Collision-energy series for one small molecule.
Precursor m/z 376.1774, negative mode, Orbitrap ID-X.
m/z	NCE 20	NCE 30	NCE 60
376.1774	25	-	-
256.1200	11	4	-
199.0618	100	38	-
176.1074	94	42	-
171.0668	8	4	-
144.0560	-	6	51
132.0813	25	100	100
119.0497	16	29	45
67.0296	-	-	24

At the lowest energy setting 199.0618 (C10H7N4O-) is the base peak; at the highest, 132.0813 (C9H10N-) is.
{"adduct": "[M-H]-", "fragments": "256.1200 C13H14N5O-; 199.0618 C10H7N4O-; 176.1074 C11H14NO-; 144.0560 C8H6N3-; 132.0813 C9H10N-; 119.0497 C8H7O-; 67.0296 C3H3N2-", "formula": "C21H23N5O2", "smiles": "CC1CN(C(=O)NCc2ccc(-n3ccnc3)nc2)CC(c2ccccc2)O1"}
